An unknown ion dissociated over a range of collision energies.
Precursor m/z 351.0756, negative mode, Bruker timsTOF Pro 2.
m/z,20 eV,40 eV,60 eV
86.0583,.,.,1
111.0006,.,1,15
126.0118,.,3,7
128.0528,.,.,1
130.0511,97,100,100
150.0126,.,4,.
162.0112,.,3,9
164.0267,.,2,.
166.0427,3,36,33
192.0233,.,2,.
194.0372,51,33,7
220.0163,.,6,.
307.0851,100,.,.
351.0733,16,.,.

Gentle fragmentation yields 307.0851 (C15H16ClN2O3-) as the main ion, while stronger fragmentation makes 130.0511 (C5H8NO3-) the main ion.
adduct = [M-H]-
fragments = 307.0851 C15H16ClN2O3-; 194.0372 C10H9ClNO-; 166.0427 C9H9ClN-; 130.0511 C5H8NO3-; 111.0006 C6H4Cl-
formula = C16H17ClN2O5
smiles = c1cc(Cl)ccc1N1CCC(C(=O)N2CCOCC2C(=O)O)C1=O
